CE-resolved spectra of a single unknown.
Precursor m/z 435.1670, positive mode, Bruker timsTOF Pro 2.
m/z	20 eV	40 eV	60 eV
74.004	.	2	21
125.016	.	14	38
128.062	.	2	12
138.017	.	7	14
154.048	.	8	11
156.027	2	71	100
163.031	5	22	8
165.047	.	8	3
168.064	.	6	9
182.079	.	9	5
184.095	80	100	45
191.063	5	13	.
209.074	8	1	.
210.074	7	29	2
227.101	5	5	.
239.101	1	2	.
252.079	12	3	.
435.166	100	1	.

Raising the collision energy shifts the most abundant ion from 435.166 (C20H27ClF3N2O3+) to 156.027 (C4H5F3NO2+).
Q: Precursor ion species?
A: [M+H]+
Q: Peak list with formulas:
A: 252.079 C13H15ClNO2+, 210.074 C8H11F3NO2+, 184.095 C7H13F3NO+, 163.031 C5H5F2N2O2+, 156.027 C4H5F3NO2+, 154.048 C5H7F3NO+, 138.017 C4H3F3NO+, 128.062 C10H8+
Q: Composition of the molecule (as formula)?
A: C20H26ClF3N2O3
Q: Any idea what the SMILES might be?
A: C1C(C(F)(F)F)OC(C)(C)CN1C(=O)NCC1(c2cccc(Cl)c2)CCOCC1
Q: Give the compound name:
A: N-{[4-(3-chlorophenyl)oxan-4-yl]methyl}-2,2-dimethyl-6-(trifluoromethyl)morpholine-4-carboxamide
